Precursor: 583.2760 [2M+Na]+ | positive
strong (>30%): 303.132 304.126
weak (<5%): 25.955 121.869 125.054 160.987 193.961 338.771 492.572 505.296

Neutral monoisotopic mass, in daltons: 280.1423. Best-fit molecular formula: C14H20N2O4. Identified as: 1-[2-(3,5-diethyl-1,2-oxazol-4-yl)acetyl]pyrrolidine-3-carboxylic acid. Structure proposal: CCc1noc(CC)c1CC(=O)N1CCC(C(=O)O)C1. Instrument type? Bruker timsTOF Pro 2. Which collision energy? 40 eV. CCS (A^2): 222.8.
